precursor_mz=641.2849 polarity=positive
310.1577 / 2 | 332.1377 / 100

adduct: [2M+Na]+
formula: C18H19N3O2
instrument: Bruker timsTOF Pro 2
collision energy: 40 eV
ccs: 253.5
